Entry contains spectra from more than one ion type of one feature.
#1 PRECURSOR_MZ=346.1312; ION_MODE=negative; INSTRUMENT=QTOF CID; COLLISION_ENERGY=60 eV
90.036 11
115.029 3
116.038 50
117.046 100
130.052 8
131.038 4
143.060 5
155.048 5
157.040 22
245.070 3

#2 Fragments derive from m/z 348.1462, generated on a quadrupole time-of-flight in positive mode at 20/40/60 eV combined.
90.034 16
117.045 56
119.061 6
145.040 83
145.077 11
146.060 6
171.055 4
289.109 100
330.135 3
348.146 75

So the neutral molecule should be 347.1385 from 346.1312 as [M-H]-, 347.1389 from 348.1462 as [M+H]+.
So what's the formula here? C19H17N5O2
Assigned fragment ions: from the [M-H]- precursor, 157.040 C9H5N2O-, 143.060 C9H7N2-, 130.052 C8H6N2-, 117.046 C7H5N2-, 116.038 C7H4N2-
What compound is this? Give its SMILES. c1cc(C(=O)Nc2ccc3ccn(CC(=O)NC)c3c2)c2cn[nH]c2c1
